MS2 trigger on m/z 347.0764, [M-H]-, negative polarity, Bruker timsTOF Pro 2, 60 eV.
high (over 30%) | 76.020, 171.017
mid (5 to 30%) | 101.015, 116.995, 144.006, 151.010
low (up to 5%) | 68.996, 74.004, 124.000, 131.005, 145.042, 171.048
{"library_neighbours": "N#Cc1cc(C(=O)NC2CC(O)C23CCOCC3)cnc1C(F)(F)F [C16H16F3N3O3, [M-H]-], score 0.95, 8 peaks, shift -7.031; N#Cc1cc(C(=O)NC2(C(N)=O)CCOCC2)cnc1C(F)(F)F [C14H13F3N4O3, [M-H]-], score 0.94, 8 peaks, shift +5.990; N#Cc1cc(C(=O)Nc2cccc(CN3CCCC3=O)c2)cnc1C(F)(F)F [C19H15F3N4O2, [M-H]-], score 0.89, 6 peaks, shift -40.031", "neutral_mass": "348.0834", "formula": "C16H11F3N4O2", "fragments": "171.017 C7H2F3N2-, 144.006 C6HF3N-, 76.020 C5H2N-", "smiles": "N#Cc1cc(C(=O)Nc2cnc3c(c2)COCC3)cnc1C(F)(F)F"}
